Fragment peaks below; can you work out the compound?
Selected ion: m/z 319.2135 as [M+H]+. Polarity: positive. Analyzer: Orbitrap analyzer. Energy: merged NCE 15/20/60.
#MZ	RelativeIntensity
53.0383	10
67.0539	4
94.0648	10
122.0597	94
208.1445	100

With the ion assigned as [M+H]+, the free molecule has mass 319.2135 - 1.0073 = 318.2062.
Only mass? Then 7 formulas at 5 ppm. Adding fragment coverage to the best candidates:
C10H26N10S -0.1 ppm, 11%
C14H27FN4O3 -1.6 ppm, 11%
C17H26N4O2 +2.0 ppm, 100%
C12H27ClN8 +4.7 ppm, 57%
Assigned: C17H26N4O2; ppm error +2.0; rings + double bonds 7.
My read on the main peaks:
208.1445 C11H18N3O+, loss of C6H9NO
122.0597 C7H8NO+, loss of C10H19N3O
94.0648 C6H8N+, loss of C11H19N3O2
67.0539 C5H7+, loss of C12H20N4O2
53.0383 C4H5+, loss of C13H22N4O2
Parts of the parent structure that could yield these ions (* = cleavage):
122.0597 *Cc1ccc(OC)nc1
94.0648 *Cc1ccc(*)nc1
67.0539 *C1CCCC1
53.0383 *CCCC*
Identity: N-CYCLOPENTYL-4-[(6-METHOXYPYRIDIN-3-YL)METHYL]PIPERAZINE-1-CARBOXAMIDE, C17H26N4O2, structure COc1ccc(CN2CCN(C(=O)NC3CCCC3)CC2)cn1.
